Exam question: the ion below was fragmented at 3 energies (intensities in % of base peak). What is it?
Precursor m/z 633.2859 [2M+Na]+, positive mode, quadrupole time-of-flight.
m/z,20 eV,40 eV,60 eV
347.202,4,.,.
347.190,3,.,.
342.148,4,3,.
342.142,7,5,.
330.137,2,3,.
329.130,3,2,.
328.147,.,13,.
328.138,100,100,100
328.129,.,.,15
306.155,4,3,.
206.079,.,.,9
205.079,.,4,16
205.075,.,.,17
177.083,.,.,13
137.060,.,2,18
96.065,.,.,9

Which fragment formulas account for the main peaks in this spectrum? 328.138 C14H19N5NaO3+, 137.060 C8H9O2+. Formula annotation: C14H19N5O3. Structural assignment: COC1CC(c2nc(C)no2)N(C(=O)C(C)n2cccn2)C1. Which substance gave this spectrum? 1-[4-methoxy-2-(3-methyl-1,2,4-oxadiazol-5-yl)pyrrolidin-1-yl]-2-(1H-pyrazol-1-yl)propan-1-one.
